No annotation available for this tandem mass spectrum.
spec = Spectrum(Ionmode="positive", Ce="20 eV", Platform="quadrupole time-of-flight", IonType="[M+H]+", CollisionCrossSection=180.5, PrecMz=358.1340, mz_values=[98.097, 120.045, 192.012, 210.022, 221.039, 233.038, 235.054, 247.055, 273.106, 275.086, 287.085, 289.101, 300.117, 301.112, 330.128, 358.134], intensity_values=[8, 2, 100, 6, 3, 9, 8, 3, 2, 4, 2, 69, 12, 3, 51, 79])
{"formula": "C17H19N5O2S", "smiles": "Cc1ccc(-c2nc(C(=O)N3CCCC(Cn4ccnn4)C3)cs2)o1"}
